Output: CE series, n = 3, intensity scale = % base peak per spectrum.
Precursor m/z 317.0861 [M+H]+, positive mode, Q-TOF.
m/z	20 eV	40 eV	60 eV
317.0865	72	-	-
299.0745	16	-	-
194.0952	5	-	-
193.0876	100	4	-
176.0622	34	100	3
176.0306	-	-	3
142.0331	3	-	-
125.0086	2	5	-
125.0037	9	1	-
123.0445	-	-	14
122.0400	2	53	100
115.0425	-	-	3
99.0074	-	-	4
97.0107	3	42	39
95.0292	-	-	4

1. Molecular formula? C15H13FN4OS
2. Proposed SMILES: O=C(Cc1cccs1)NCc1nc(-c2ccc(F)cc2)n[nH]1
